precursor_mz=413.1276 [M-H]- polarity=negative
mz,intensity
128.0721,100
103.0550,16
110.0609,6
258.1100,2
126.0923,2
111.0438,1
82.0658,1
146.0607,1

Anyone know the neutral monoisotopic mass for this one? 414.1346
Assigned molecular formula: C22H23ClN2O4
Which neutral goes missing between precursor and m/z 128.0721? C16H12ClNO2
What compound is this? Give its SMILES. O=C(CC(NC(=O)c1ccccc1Cl)c1ccccc1)NC1CCC(C(=O)O)C1
Instrument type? Bruker timsTOF Pro 2
Collision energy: 60 eV
Collision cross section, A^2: 194.3
